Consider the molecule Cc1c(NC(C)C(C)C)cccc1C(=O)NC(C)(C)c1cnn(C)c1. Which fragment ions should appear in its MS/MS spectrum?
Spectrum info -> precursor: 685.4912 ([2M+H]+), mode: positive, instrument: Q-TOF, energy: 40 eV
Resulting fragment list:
strong (>30%): 123.092 [C7H11N2+] 221.165 [C13H21N2O+] 343.250 [C20H31N4O+]
medium (5-30%): 151.087 [C8H11N2O+] 273.172 [C15H21N4O+]
weak (<5%): 178.160 [C12H20N+]
CCS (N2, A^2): 273.2
